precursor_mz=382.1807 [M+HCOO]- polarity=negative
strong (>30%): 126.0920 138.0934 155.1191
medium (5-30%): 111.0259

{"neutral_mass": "337.1824", "formula": "C17H27N3O2S", "fragments": "155.1191 C8H15N2O-; 138.0934 C8H12NO-; 126.0920 C7H12NO-", "smiles": "N(C(=O)CCNC(=O)NC(C)Cc1ccc(C)s1)C1CCCC1", "instrument": "Bruker timsTOF Pro 2", "collision_energy": "40 eV", "ccs": "194.6"}
